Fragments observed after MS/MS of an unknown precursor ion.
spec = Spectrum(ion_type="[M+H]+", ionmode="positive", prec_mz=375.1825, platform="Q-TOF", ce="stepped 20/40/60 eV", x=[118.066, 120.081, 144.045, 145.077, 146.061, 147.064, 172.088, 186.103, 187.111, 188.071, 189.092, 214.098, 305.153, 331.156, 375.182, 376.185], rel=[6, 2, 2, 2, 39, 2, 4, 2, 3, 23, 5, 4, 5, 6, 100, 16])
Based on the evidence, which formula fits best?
C22H22N4O2
Top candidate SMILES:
CC(=O)N1CCc2cc(C(=O)Nc3ccc4nc(N(C)C)ccc4c3)ccc21
